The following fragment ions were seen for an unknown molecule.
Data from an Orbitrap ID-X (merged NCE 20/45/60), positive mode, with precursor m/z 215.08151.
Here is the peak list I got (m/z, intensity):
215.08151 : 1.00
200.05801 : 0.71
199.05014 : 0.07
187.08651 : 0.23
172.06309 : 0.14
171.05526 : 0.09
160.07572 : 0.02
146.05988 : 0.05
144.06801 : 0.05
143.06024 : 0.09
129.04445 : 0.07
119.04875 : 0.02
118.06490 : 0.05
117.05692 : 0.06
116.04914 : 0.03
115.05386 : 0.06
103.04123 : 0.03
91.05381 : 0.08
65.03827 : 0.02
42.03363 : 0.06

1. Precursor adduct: [M+H-H2O]+
2. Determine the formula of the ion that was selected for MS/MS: C12H11N2O2+
3. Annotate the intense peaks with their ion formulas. 200.05801 C11H8N2O2+; 187.08651 C11H11N2O+; 172.06309 C10H8N2O+; 171.05526 C10H7N2O+; 143.06024 C9H7N2+
4. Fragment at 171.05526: C10H7N2O+
5. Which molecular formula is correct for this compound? C12H12N2O3
6. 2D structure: COc1ccccc1-c1nn(C)cc1C(=O)O
